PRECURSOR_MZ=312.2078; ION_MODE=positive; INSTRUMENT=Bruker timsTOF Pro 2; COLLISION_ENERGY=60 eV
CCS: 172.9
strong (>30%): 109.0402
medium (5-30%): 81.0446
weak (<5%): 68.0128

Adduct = [M+H]+
Candidate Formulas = C19H25N3O (+2.4 ppm), C9H26FN9S (-3.4 ppm), C11H29N5O3S (+4.5 ppm), C12H22FN9 (+7.4 ppm); 15 CHNOPSFCl formulas within 10 ppm
Formula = C19H25N3O
Smiles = c1ccccc1CCCC1CCCN(C(=O)c2cn(C)cn2)C1
